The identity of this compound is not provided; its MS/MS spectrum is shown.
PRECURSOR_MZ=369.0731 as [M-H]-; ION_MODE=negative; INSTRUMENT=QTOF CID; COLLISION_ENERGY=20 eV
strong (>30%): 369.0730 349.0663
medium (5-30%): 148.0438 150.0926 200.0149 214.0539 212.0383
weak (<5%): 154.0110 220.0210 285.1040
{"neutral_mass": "370.0799", "fragments": "349.0663 C16H14FN2O4S-; 214.0539 C9H12NO3S-; 212.0383 C9H10NO3S-; 200.0149 C11H3FNO2-; 148.0438 C5H10NO2S-", "neutral_losses": "FH (hydrogen fluoride) to 349.0663", "formula": "C16H16F2N2O4S", "smiles": "Fc1ccc(NC(=O)c2ccc(S(=O)(=O)N3CCCCC3)o2)c(F)c1"}
